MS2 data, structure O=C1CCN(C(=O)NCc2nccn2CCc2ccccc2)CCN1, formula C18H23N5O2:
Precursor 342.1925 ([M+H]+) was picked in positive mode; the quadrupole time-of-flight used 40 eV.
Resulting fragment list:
77.0387(26);
79.0544(31);
81.0449(30);
103.0544(26);
105.0701(999);
170.0844(24);
185.1078(556);
228.1138(487)
Ion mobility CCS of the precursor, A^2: 176.4
